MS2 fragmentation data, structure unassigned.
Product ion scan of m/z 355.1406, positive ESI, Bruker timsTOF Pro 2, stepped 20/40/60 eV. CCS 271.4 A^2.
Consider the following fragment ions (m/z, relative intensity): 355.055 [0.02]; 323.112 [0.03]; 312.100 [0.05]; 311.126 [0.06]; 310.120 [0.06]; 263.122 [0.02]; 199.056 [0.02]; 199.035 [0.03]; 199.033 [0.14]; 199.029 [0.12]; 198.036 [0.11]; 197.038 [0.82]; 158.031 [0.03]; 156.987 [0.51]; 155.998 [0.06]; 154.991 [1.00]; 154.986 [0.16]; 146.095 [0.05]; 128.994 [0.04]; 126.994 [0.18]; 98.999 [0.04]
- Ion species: [M+H]+
- Formula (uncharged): C17H23ClN2O4
- Inferred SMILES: COCC1(C(N)=O)CCCN1C(=O)c1ccc(OC(C)C)cc1Cl
- Assigned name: 1-[2-chloro-4-(propan-2-yloxy)benzoyl]-2-(methoxymethyl)pyrrolidine-2-carboxamide
